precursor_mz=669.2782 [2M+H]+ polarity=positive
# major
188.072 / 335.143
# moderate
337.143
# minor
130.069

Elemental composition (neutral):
C17H22N2O3S
Structure, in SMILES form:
CN1C(=O)CCc2cc(C(=O)N3CCS(=O)CC(C)C3)ccc21
MS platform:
Bruker timsTOF Pro 2
Which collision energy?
stepped 20/40/60 eV
CCS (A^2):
247.9
